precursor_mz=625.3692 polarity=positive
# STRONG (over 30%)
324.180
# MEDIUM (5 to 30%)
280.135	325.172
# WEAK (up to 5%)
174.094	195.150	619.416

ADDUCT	[2M+Na]+
NEUTRAL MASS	301.1903
FORMULA	C16H23N5O
PRECURSOR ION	C32H46N10NaO2+
SMILES	C1CC(NC(=O)N(CC)CC)CCN1c1ccc(C#N)cn1
INSTRUMENT	Bruker timsTOF Pro 2
COLLISION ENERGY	40 eV
CCS	232.0
